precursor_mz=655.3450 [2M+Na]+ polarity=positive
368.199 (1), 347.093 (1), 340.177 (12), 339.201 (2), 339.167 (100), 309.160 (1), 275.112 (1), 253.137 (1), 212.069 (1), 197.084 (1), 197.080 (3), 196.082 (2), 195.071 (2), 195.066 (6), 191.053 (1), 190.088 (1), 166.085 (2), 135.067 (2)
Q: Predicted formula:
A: C18H24N2O3
Q: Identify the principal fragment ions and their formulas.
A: 339.167 C18H24N2NaO3+
Q: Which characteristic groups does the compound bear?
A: methoxy; tertiary amine; benzene ring; pyrrolidine
Q: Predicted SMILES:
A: COCC1CC(OC)CN1Cc1cc(-c2ccc(C)cc2)no1
Q: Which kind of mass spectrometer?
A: Bruker timsTOF Pro 2
Q: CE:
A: 60 eV
Q: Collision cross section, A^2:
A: 246.0
